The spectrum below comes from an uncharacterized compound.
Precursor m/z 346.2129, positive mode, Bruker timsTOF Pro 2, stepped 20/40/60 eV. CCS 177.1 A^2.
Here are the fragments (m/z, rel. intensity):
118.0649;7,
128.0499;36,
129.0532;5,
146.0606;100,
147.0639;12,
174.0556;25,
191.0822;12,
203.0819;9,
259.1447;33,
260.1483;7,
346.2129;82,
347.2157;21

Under [M+H]+, neutral M equals 346.2129 - 1.0073 = 345.2056 Da.
Got 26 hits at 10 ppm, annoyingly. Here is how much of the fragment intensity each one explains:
C10H29FN7O3P +0.8 ppm, 74%
C19H27N3O3 +1.1 ppm, 85%
C14H28ClN7O +3.6 ppm, 26%
C15H23N9O +8.9 ppm, 51%
Going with C19H27N3O3 here - most fragments fit it, +1.1 ppm off, RDBE 8.
How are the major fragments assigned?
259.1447 C15H19N2O2+, loss of morpholine (C4H9NO)
191.0822 C10H11N2O2+, loss of C9H17NO
174.0556 C10H8NO2+, loss of C9H20N2O
146.0606 C9H8NO+, loss of C10H20N2O2
128.0499 C9H6N+, loss of C10H22N2O3
Which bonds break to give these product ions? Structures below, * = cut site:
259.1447 *C(CNC(=O)C1CC(=O)Nc2ccccc21)C(C)C
191.0822 *NC(=O)C1CC(=O)Nc2ccccc21
174.0556 *C(=O)C1CC(=O)Nc2ccccc21
146.0606 *C1CC(=O)Nc2ccccc21
Formula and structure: C19H27N3O3; c1cccc2c1NC(=O)CC2C(=O)NCC(C(C)C)N1CCOCC1
